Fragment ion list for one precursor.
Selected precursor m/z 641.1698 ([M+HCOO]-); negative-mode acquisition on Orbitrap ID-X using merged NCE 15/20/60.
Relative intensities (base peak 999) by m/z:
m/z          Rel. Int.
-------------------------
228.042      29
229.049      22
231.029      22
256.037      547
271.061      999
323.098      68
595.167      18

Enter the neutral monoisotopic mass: 596.1741. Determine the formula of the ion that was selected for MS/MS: C28H33O17-. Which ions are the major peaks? 323.098 C12H19O10-; 271.061 C15H11O5-; 256.037 C14H8O5-. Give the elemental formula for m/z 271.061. C15H11O5-. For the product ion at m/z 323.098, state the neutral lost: C16H14O7. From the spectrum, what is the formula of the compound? C27H32O15. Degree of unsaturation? 12. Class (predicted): Naphthopyrans. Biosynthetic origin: Polyketides / Xanthones. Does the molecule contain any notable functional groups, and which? phenol, alcohol, methoxy, glycoside, benzene ring. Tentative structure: COc1cc(OC2OC(COC3OC(CO)C(O)C(O)C3O)C(O)C(O)C2O)c2c(c1)cc(O)c1c(=O)cc(C)oc12. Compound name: Isorubrofusarin-6-O-|A-gentiobioside. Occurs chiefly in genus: Senna.
